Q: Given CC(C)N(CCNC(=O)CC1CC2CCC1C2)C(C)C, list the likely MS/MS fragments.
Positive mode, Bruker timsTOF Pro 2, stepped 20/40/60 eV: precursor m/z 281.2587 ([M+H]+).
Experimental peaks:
180.139 999 C11H18NO+
281.260 864 C17H33N2O+
95.086 397 C7H11+
86.060 84 C4H8NO+
67.054 74 C5H7+
102.128 45 C6H16N+
93.070 31 C7H9+
109.102 26 C8H13+
